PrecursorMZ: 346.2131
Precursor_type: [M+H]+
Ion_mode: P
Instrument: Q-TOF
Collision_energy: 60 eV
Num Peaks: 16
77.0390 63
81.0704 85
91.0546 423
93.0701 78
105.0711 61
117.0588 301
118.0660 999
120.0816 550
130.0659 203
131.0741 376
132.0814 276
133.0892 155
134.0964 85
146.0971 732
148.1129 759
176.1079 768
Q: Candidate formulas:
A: C19H27N3O3 (+1.7 ppm), C19H27F4N (-6.2 ppm), C24H27NO (-10.0 ppm); 27 CHNOPSFCl formulas within 10 ppm
Q: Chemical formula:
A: C19H27N3O3
Q: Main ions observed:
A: 176.1079 C11H14NO+, 148.1129 C10H14N+, 146.0971 C10H12N+, 131.0741 C9H9N+, 120.0816 C8H10N+, 118.0660 C8H8N+, 117.0588 C8H7N+, 91.0546 C7H7+
Q: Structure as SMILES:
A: C(=O)(NCc1ccccc1N1CCOCC1)N1CCC2(CCOC2)C1
